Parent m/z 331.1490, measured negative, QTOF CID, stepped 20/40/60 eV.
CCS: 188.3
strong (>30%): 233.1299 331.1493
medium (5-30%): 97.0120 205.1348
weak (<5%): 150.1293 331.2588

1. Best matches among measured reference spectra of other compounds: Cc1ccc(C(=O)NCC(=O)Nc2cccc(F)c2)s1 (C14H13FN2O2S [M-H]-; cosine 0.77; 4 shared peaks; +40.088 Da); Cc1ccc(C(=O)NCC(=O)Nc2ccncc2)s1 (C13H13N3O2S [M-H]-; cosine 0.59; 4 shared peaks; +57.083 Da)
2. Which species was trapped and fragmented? [M-H]-
3. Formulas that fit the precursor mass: C18H24N2O2S (+1.3 ppm), C14H20N8S (+9.4 ppm), C15H25ClF4O (+9.8 ppm); 52 CHNOPSFCl formulas within 10 ppm
4. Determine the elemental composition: C18H24N2O2S
5. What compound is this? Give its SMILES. C(=O)(CNC(=O)c1ccc(C)s1)NC12CC3CC(CC(C3)C1)C2
6. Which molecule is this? N-(adamantan-1-yl)-2-[(5-methylthiophen-2-yl)formamido]acetamide
